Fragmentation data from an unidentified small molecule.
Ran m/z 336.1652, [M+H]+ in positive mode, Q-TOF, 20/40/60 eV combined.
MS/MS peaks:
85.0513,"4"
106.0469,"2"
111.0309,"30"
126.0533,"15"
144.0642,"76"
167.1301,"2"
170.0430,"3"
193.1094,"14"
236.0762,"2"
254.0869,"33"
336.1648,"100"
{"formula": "C13H20F3N5O2", "name": "1-(1-cyclohexyl-1H-1,2,4-triazol-3-yl)-3-methyl-3-(3,3,3-trifluoro-2-hydroxypropyl)urea", "smiles": "C1CCCC(n2cnc(NC(=O)N(C)CC(O)C(F)(F)F)n2)C1"}
